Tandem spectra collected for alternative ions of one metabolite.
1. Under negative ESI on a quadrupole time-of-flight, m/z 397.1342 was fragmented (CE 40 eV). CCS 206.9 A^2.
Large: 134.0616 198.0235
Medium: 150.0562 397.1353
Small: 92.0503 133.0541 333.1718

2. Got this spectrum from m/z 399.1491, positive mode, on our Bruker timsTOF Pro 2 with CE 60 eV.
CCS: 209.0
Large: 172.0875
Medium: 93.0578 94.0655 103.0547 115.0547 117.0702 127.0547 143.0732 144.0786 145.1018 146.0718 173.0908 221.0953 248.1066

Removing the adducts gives 398.1415 from 397.1342 as [M-H]-; 398.1418 from 399.1491 as [M+H]+.
Question: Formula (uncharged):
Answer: C20H22N4O3S
Question: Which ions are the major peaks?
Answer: from the [M+H]+ precursor, 172.0875 C10H10N3+; 117.0702 C9H9+; 103.0547 C8H7+; 94.0655 C6H8N+; 93.0578 C6H7N+
Question: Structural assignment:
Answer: CCCc1ccc(-c2cc(NS(=O)(=O)c3ccc(NC(C)=O)cc3)[nH]n2)cc1
Question: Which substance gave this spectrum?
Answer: N-(4-{[3-(4-propylphenyl)-1H-pyrazol-5-yl]sulfamoyl}phenyl)acetamide
